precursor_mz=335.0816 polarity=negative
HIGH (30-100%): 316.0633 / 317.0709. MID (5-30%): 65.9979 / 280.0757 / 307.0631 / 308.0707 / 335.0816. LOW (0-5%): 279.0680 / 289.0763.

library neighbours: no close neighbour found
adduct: [M-H]-
neutral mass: 336.0899
formula: C22H12N2O2
precursor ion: C22H11N2O2-
fragments: 317.0709 C22H9N2O-, 308.0707 C21H10NO2-, 289.0763 C21H9N2-, 280.0757 C20H10NO-
smiles: N#Cc1cc2ccccc2c(-c2c(O)c(C#N)cc3ccccc23)c1O
instrument: Orbitrap ID-X
collision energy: 60% (normalized)
